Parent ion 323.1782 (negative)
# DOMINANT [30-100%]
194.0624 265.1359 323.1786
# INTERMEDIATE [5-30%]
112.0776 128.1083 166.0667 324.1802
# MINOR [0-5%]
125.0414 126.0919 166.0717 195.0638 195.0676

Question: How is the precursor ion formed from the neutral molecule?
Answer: [M-H]-
Question: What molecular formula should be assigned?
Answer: C17H25FN2O3
Question: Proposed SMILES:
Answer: COc1cc(C(C)NC(=O)N2CCCC2C(C)(C)O)ccc1F
Question: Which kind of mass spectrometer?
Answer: Bruker timsTOF Pro 2
Question: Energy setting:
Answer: 20 eV
Question: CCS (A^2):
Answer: 177.6
